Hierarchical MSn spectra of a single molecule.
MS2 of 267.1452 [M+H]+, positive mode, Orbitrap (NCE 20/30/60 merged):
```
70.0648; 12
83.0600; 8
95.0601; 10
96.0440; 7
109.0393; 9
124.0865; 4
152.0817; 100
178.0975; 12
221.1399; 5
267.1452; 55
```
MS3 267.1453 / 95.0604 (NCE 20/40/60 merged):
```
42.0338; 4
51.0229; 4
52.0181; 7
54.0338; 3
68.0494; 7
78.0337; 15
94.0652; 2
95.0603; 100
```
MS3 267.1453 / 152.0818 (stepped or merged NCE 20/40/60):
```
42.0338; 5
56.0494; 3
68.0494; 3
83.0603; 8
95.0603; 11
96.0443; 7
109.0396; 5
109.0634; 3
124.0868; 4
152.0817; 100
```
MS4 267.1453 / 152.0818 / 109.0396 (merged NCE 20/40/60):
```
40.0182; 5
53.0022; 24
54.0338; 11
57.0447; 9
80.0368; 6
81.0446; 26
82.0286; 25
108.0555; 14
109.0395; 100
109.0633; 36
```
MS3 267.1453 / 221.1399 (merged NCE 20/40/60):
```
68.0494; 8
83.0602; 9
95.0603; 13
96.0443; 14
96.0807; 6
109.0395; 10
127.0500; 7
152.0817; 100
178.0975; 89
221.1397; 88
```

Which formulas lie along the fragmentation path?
C12H19N4O3+, minus C7H12N2O3 gives C5H7N2+
C12H19N4O3+, minus C5H9NO2 gives C7H10N3O+, minus C2H5N gives C5H5N2O+
C12H19N4O3+, minus CH2O2 gives C11H17N4O+
Formula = C12H18N4O3
Smiles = COc1ccnc(N2CCN(C(C)C(=O)O)CC2)n1
